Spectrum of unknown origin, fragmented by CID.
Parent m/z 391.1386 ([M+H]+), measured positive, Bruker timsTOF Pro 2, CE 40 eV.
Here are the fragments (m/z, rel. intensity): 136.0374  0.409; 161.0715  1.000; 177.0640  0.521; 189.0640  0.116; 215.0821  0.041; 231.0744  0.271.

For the [M+H]+ case the neutral comes to 391.1386 - 1.0073 = 390.1313 Da.
10 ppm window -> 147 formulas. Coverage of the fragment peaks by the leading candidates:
C14H15FN10O3 +0.2 ppm, 100%
C16H18F4N4O3 -0.5 ppm, 100%
C12H17F3N10S +0.7 ppm, 100%
C15H19N8O3P -1.2 ppm, 100%
C19H17F3N4O2 +2.5 ppm, 100%
Fragment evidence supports C19H17F3N4O2 and C14H15FN10O3 equally; accepted formula C19H17F3N4O2 at +2.5 ppm with RDBE 12.
Observed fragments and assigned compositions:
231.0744 C10H10F3N2O+, loss of C9H8N2O
189.0640 C8H8F3N2+, loss of C11H10N2O2
177.0640 C7H8F3N2+, loss of C12H10N2O2
161.0715 C9H9N2O+, loss of C10H9F3N2O
136.0374 C5H5F3N+, loss of C14H13N3O2
Substructures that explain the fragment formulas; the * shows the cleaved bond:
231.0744 *CCC(=O)N(CC(F)(F)F)c1ccccn1
177.0640 *N(CC(F)(F)F)c1ccccn1
161.0715 *n1cnc2c(C)cccc2c1=O
ID: Cc1cccc2c(=O)n(CCC(=O)N(CC(F)(F)F)c3ccccn3)cnc12  FORMULA: C19H17F3N4O2
